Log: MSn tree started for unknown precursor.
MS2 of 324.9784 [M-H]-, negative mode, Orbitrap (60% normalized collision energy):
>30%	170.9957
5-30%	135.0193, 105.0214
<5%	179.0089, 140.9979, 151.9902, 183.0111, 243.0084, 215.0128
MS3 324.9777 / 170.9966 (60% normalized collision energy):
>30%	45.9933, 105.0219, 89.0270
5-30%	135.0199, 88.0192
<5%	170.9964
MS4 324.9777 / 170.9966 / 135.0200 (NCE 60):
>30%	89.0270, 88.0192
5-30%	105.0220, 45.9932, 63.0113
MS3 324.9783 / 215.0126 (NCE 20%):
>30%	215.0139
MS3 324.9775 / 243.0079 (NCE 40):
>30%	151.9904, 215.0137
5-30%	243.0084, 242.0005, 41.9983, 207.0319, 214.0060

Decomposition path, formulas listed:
C13H7Cl2N2O4-, minus C7H3ClO2 gives C6H4ClN2O2-, minus ClH gives C6H3N2O2-
C13H7Cl2N2O4-, minus ClHNO2 gives C13H6ClNO2-
{"formula": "C13H8Cl2N2O4", "class": "Anilides", "smiles": "O=[N+]([O-])c1ccc(NC(=O)c2cc(Cl)ccc2O)c(Cl)c1", "name": "niclosamide"}
